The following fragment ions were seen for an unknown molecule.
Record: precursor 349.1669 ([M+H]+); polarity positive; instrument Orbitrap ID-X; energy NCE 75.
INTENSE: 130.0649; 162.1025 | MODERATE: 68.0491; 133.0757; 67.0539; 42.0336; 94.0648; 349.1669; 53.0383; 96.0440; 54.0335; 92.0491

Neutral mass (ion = [M+H]+): 349.1669 - 1.0073 = 348.1596 Da.
5 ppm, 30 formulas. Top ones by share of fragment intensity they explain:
C17H21FN4O3 -0.4 ppm, 100%
C10H21FN10OS -2.4 ppm, 100%
C20H20N4O2 +2.9 ppm, 100%
C10H18F2N10O2 +4.0 ppm, 100%
Tie-break: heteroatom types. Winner C20H20N4O2 (+2.9 ppm, RDBE 13); runner-up C17H21FN4O3 needs more element kinds.
Taking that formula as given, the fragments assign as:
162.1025 C9H12N3+, loss of C11H9NO2
133.0757 C8H9N2+, loss of C12H12N2O2
130.0649 C9H8N+, loss of C11H13N3O2
68.0491 C4H6N+, loss of C16H15N3O2
67.0539 C5H7+, loss of C15H14N4O2
Parts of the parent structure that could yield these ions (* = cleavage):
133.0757 *c1cc(C)nc(C2CC2)n1
Our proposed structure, Cc1cc(N2CC3C(=O)N(c4ccccc4)C(=O)C3C2)nc(C2CC2)n1, matches the formula C20H20N4O2.
